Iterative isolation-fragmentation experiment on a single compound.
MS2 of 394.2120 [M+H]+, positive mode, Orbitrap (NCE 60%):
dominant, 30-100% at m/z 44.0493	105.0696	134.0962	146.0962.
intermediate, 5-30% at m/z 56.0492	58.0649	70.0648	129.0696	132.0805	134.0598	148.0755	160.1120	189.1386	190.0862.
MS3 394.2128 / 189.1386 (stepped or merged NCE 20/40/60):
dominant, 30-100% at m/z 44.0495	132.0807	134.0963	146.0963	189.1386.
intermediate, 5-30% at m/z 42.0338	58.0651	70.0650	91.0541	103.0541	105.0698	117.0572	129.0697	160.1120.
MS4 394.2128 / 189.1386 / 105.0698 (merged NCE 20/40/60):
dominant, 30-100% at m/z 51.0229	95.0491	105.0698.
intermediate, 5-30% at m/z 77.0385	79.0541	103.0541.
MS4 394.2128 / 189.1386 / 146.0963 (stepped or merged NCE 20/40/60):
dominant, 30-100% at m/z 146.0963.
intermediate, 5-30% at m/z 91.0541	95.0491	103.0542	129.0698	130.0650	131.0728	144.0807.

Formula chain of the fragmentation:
C23H28N3O3+, minus C11H11NO3 gives C12H17N2+, minus C4H8N2 gives C8H9+
C23H28N3O3+, minus C11H11NO3 gives C12H17N2+, minus C2H5N gives C10H12N+
{"formula": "C23H27N3O3", "smiles": "O=C1NCCCN(CCC(=O)N2CCOc3ccccc32)C1Cc1ccccc1", "name": "3-benzyl-4-[3-(3,4-dihydro-2H-1,4-benzoxazin-4-yl)-3-oxopropyl]-1,4-diazepan-2-one"}
